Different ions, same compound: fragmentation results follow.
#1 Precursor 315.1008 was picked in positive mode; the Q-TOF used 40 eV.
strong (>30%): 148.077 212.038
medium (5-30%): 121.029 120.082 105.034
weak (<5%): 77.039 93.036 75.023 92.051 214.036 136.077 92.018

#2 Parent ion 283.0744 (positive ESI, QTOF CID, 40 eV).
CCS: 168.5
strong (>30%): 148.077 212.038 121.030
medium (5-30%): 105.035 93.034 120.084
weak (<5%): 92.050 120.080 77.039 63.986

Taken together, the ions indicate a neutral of 314.0935 from 315.1008 as [M+H]+, 314.0933 from 283.0744 as [M+H-CH3OH]+.
{"formula": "C13H18N2O5S", "fragments": "from the [M+H-CH3OH]+ precursor, 212.038 C9H10NO3S+, 148.077 C9H10NO+, 120.080 C8H10N+, 105.035 C7H5O+, 92.050 C6H6N+", "smiles": "CCNS(=O)(=O)c1ccc(C(=O)NCCC(=O)OC)cc1", "name": "methyl 3-{[4-(ethylsulfamoyl)phenyl]formamido}propanoate"}
